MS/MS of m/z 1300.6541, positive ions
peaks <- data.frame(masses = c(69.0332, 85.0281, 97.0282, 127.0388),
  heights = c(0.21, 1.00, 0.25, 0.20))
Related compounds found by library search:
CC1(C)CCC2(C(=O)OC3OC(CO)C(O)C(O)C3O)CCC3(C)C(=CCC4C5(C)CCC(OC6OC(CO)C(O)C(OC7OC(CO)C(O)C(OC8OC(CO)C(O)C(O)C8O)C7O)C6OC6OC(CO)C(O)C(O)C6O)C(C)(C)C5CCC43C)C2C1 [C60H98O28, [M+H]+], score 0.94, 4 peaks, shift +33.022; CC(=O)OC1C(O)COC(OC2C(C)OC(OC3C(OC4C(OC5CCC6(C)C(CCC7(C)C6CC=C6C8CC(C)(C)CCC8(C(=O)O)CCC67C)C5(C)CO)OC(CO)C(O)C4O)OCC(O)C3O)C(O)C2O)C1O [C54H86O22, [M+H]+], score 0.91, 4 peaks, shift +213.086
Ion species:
[M+NH4]+
Formula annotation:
C60H98O29
Ion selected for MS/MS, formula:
C60H102NO29+
Which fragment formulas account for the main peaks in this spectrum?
127.0388 C6H7O3+, 97.0282 C5H5O2+, 85.0281 C4H5O2+, 69.0332 C4H5O+
Name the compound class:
Lipids and lipid-like molecules > Prenol lipids > Terpene glycosides
Give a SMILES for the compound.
CC1(C)CC2C3=CCC4C5(C)CCC(OC6OC(CO)C(O)C(OC7OC(CO)C(O)C(OC8OC(CO)C(O)C(OC9OC(COC%10OC(CO)C(O)C(O)C%10O)C(O)C(O)C9O)C8O)C7O)C6O)C(C)(C)C5CCC4(C)C3(C)CCC2(C(=O)O)CC1O
MS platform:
Orbitrap ID-X
Energy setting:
60% (normalized)
